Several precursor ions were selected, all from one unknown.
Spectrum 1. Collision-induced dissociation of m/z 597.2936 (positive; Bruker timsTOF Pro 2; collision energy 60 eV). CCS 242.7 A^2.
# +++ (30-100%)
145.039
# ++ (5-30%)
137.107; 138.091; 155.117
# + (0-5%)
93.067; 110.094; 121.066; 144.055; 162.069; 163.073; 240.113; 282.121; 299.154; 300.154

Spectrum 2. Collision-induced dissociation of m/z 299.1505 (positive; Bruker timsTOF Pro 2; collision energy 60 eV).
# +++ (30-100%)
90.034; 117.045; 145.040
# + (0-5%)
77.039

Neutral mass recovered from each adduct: 298.1432 from 597.2936 as [2M+H]+, 298.1432 from 299.1505 as [M+H]+.
Question: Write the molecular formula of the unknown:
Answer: C16H18N4O2
Question: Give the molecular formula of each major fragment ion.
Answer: from the [2M+H]+ precursor, 155.117 C8H15N2O+, 145.039 C8H5N2O+, 138.091 C8H12NO+, 137.107 C8H13N2+, 121.066 C8H9O+
Question: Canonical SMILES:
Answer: O=C1CCC(NC(=O)c2cc3cccnc3[nH]2)C(C2CC2)N1
Question: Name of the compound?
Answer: N-[(2S,3R)-2-cyclopropyl-6-oxopiperidin-3-yl]-1H-pyrrolo[2,3-b]pyridine-2-carboxamide
